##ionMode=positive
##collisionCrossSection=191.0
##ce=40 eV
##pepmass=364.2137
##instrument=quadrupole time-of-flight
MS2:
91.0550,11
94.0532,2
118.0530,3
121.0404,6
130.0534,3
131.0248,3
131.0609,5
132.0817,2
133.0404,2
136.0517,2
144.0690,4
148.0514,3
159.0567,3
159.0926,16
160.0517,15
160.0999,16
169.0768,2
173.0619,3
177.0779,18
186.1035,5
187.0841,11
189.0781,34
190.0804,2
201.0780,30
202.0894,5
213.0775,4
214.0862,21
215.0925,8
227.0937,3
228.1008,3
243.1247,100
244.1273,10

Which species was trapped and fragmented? [M+H]+
Assigned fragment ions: 243.1247 C13H15N4O+; 201.0780 C10H9N4O+; 189.0781 C9H9N4O+
Product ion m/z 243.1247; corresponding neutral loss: C8H11N
Which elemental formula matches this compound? C21H25N5O
Double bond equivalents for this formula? 12
Annotated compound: N-{2-[benzyl(methyl)amino]-2-cyclopropylethyl}-3-(3-methyl-1,2,4-oxadiazol-5-yl)pyridin-2-amine
Candidate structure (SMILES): c1cccc(CN(C)C(CNc2ncccc2-c2nc(C)no2)C2CC2)c1
